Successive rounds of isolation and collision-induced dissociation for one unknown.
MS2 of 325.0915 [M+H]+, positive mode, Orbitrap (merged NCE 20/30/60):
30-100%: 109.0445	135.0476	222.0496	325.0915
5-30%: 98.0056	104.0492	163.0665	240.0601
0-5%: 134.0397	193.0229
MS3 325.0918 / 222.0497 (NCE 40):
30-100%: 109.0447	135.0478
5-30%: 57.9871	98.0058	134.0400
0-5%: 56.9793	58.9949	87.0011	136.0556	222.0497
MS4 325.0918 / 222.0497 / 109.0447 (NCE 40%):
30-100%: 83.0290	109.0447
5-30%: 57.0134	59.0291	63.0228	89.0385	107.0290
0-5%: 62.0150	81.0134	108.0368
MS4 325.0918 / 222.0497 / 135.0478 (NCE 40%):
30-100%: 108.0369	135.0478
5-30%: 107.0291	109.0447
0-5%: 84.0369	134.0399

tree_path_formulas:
C17H14FN4S+, minus C7H5N gives C10H9FN3S+, minus C3H3N3S gives C7H6F+
Formula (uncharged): C17H13FN4S. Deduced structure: Fc1ccc(Cc2nc3n(n2)N=C(c2ccccc2)CS3)cc1.
